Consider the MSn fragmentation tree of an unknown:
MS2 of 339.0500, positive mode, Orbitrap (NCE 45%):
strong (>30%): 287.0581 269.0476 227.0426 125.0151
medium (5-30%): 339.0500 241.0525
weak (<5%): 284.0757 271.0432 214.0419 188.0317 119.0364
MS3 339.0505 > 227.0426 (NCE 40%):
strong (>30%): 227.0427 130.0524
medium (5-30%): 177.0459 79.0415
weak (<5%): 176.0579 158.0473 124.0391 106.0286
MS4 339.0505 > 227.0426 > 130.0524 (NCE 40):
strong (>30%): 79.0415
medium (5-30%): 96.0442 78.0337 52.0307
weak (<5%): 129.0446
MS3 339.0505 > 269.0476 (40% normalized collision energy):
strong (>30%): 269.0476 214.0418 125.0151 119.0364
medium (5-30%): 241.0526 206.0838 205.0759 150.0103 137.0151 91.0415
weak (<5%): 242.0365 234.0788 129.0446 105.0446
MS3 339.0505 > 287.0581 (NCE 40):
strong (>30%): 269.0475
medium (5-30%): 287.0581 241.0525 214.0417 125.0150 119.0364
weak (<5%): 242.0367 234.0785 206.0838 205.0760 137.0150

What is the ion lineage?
C16H11ClF3N2O+ -(C6H5Cl)-> C10H6F3N2O+ -(C2F3O)-> C8H6N2+
C16H11ClF3N2O+ -(CHF3)-> C15H10ClN2O+
Which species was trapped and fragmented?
[M+H]+
Which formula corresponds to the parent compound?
C16H10ClF3N2O
Name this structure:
1-[3-(4-chlorobenzyl)imidazo[1,5-a]pyridin-1-yl]-2,2,2-trifluoroethanone
Elucidated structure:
O=C(c1nc(Cc2ccc(Cl)cc2)n2ccccc12)C(F)(F)F
